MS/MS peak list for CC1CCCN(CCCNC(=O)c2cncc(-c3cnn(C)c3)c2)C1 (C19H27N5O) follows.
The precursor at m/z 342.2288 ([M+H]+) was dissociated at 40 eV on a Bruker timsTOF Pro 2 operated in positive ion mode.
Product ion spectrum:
158.0721 23 C9H8N3+
186.0669 100 C10H8N3O+
215.0938 3 C11H11N4O+
243.1248 40 C13H15N4O+
